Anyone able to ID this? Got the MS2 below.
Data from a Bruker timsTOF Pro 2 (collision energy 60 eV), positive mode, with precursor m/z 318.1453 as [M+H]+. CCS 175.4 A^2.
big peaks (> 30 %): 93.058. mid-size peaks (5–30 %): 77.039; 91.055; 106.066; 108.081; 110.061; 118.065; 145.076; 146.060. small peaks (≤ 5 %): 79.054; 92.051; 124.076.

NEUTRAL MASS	317.1376
PRECURSOR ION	C16H20N3O4+
FRAGMENTS	146.060 C9H8NO+, 118.065 C8H8N+, 110.061 C6H8NO+, 108.081 C7H10N+, 106.066 C7H8N+, 93.058 C6H7N+, 91.055 C7H7+, 77.039 C6H5+
DIAGNOSTIC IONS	77.039 = phenyl
FORMULA	C16H19N3O4
RDBE	9
GROUPS	ester; amide; methoxy; benzene ring
SMILES	c1(CC(=O)N(C)c2ccccc2)noc(C(C)CC(=O)OC)n1
